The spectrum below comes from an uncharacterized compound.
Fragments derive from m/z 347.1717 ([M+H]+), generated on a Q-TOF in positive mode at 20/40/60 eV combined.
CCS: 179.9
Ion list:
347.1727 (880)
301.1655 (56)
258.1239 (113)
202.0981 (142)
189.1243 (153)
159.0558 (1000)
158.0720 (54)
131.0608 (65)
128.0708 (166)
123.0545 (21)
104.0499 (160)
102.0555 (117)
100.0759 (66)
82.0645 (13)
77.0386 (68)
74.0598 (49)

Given [M+H]+, one obtains M = 347.1717 - 1.0073 = 346.1644 Da.
Formula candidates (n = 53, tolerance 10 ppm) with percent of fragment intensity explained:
C17H22N4O4 +0.9 ppm, 89%
C10H19FN10O3 +5.4 ppm, 50%
C15H19FN8O -6.2 ppm, 78%
Fragment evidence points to C17H22N4O4; deviation +0.9 ppm, 9 rings plus double bonds.
Here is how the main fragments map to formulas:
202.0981 C11H12N3O+, loss of C6H11NO3
189.1243 C8H17N2O3+, loss of C9H6N2O
159.0558 C9H7N2O+, loss of C8H16N2O3
128.0708 C6H10NO2+, loss of C11H13N3O2
102.0555 C4H8NO2+, loss of C13H15N3O2
It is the C17H22N4O4 compound drawn as c12ccc(C)cc1c(C(=O)N1CCOC(CN(C)CC(=O)O)C1)n[nH]2.
